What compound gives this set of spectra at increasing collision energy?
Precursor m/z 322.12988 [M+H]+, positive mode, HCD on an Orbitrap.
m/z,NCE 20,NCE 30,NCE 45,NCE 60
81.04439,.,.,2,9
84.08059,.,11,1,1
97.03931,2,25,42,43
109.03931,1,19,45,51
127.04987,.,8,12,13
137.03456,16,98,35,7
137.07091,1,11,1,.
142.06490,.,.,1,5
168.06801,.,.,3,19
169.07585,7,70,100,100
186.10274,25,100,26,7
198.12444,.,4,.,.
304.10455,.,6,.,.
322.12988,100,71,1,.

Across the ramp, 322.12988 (C17H16N5O2+) is the base peak at the low end and 169.07585 (C11H9N2+) at the high end.
Fragments: 186.10274 C11H12N3+; 169.07585 C11H9N2+; 168.06801 C11H8N2+; 137.07091 C7H9N2O+; 137.03456 C6H5N2O2+; 109.03931 C5H5N2O+; 97.03931 C4H5N2O+
Formula: C17H15N5O2
Smiles: c1(=O)cccnn1CC(=O)NCc1cccnc1-c1cccnc1
